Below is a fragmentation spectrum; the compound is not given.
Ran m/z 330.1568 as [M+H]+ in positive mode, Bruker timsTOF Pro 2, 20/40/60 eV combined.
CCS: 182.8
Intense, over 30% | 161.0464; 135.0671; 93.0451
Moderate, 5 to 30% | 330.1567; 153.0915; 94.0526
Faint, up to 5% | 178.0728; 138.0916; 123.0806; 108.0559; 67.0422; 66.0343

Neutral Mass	329.1488
Formula	C16H19N5O3
Groups	methoxy; urea; pyridine; furan
Smiles	CCc1ccc(C(COC)NC(=O)Nc2nnc3ccccn23)o1
